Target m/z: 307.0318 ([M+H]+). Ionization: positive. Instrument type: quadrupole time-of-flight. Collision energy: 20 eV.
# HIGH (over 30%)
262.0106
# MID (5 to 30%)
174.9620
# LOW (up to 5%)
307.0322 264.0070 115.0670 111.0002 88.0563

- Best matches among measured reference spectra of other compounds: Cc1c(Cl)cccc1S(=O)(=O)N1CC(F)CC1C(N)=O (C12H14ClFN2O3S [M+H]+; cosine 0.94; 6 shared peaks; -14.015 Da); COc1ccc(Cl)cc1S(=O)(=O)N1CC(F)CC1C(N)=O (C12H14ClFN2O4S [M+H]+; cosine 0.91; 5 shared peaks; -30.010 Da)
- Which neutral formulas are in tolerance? C13H16Cl2O2S (-0.9 ppm), C11H12ClFN2O3S (+1.3 ppm), C7H2F4N8O2 (+2.7 ppm), C7H10F4N4OS2 (+4.3 ppm), C9H3FN8O4 (-5.2 ppm); 84 CHNOPSFCl formulas within 10 ppm
- Which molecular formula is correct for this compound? C11H12ClFN2O3S
- Major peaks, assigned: 262.0106 C10H10ClFNO2S+, 174.9620 C6H4ClO2S+, 88.0563 C4H7FN+
- What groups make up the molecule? amide, sulfonamide, benzene ring, pyrrolidine, aryl chloride
- Predicted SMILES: NC(=O)C1CC(F)CN1S(=O)(=O)c1cccc(Cl)c1
- Which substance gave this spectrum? (2S,4R)-1-(3-chlorobenzenesulfonyl)-4-fluoropyrrolidine-2-carboxamide
